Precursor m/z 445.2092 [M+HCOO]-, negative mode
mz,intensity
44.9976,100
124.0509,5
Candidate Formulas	C21H28N4O4 (-0.1 ppm), C20H36Cl2F2O (-0.3 ppm), C19H30F2N4OS (+0.4 ppm), C12H30FN8O4P (-0.4 ppm), C21H31ClF2N2O (+4.2 ppm); 41 CHNOPSFCl formulas within 5 ppm
Formula	C21H28N4O4
Smiles	COc1cc(CNC(=O)CC2CCN(c3ccnc(OC)n3)CC2)cc(OC)c1
Name	N-[(3,5-DIMETHOXYPHENYL)METHYL]-2-[1-(2-METHOXYPYRIMIDIN-4-YL)PIPERIDIN-4-YL]ACETAMIDE
Instrument	Orbitrap ID-X
Collision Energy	NCE 60%
